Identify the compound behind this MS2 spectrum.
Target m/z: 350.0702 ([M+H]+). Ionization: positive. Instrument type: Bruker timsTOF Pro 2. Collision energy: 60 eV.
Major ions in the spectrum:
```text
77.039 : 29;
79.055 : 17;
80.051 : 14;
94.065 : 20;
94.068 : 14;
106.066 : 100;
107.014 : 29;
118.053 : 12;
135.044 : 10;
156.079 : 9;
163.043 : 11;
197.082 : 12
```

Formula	C16H15NO6S
Smiles	O=C(O)Cc1cccc(NS(=O)(=O)c2cccc3c2OCCO3)c1
